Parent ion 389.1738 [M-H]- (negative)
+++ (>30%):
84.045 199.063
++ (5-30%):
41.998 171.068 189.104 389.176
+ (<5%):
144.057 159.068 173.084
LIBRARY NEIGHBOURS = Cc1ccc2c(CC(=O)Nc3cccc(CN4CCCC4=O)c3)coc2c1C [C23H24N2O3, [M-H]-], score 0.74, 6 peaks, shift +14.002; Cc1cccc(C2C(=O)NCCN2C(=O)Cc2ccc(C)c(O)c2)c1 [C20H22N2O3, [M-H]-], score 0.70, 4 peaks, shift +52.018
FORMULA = C21H22N6O2
PRECURSOR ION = C21H21N6O2-
FRAGMENTS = 199.063 C10H7N4O-, 189.104 C11H13N2O-, 84.045 C4H6NO-
SMILES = N1(Cc2ccc(NC(=O)NCc3ccc(-n4ccnc4)nc3)cc2)CCCC1=O
INSTRUMENT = Orbitrap ID-X
COLLISION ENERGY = 20% (normalized)
